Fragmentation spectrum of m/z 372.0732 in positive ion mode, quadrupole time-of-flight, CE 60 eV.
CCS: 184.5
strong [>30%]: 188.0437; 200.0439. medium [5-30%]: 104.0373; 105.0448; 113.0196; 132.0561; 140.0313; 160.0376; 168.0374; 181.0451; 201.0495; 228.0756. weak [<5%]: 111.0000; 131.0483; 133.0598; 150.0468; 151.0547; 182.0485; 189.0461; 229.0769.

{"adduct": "[M+H]+", "formula": "C16H13ClF3N3O2", "smiles": "OC(COc1ccc(Cl)cc1)Cn1nc(C(F)(F)F)c2cnccc21"}
